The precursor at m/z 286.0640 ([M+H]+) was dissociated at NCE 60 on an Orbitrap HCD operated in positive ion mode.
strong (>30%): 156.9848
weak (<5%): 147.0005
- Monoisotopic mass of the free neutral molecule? 285.0568
- Candidate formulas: C13H13ClFNO3 (-0.3 ppm), C7H14ClFN5O2P (+3.4 ppm), C14H8F5N (-3.4 ppm); 20 CHNOPSFCl formulas within 5 ppm
- Which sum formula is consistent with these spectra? C13H13ClFNO3
- Top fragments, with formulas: 156.9848 C7H3ClFO+
- In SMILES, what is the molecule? O=C(O)C1CCCN(C(=O)c2c(F)cccc2Cl)C1
